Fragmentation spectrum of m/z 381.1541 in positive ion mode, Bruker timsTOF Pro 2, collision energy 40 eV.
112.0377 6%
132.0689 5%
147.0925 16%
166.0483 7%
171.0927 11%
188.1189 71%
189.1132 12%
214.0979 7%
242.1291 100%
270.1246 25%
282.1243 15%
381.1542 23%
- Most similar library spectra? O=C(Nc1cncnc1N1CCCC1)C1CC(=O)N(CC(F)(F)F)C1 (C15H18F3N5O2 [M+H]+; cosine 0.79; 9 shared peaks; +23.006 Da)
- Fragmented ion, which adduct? [M+H]+
- Formula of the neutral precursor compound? C18H19F3N4O2
- What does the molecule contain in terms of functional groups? amide; lactam; benzene ring; pyrazole; trifluoromethyl
- Best-matching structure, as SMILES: C(=O)(Nc1cc(C)nn1-c1ccc(C)cc1)C1CC(=O)N(CC(F)(F)F)C1
